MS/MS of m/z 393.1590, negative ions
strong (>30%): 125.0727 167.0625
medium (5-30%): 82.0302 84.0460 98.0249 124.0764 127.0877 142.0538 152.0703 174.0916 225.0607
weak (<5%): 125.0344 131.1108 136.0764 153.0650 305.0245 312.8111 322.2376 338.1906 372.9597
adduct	[M-H]-
neutral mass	394.1659
candidate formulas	C20H27ClN2O4 (+0.9 ppm), C14H27F4N2O4P (+4.6 ppm), C15H27FN4O5S (-5.9 ppm); 118 CHNOPSFCl formulas within 10 ppm
formula	C20H27ClN2O4
fragments	167.0625 C10H12Cl-; 152.0703 C8H10NO2-; 125.0727 C6H9N2O-; 124.0764 C7H10NO-; 84.0460 C4H6NO-
groups	carboxylic acid, amide, lactam, benzene ring, aryl chloride
smiles	CC(C)C(C(=O)NC1CCN(C(C(=O)O)C(C)C)C1=O)c1cccc(Cl)c1
instrument	Bruker timsTOF Pro 2
collision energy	60 eV
ccs	195.6
